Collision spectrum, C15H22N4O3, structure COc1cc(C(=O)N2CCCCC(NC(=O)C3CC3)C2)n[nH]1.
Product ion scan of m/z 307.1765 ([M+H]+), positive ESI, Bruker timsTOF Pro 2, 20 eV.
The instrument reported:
307.1776,100 C15H23N4O3+;
221.1405,37 C11H17N4O+;
222.1246,32 C11H16N3O2+;
239.1510,17 C11H19N4O2+;
98.0974,8 C6H12N+;
125.0355,4 C5H5N2O2+;
154.0622,3 C6H8N3O2+;
289.1674,3 C15H21N4O2+;
166.1237,3 C10H16NO+;
183.1501,3 C10H19N2O+
Collision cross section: 172.6
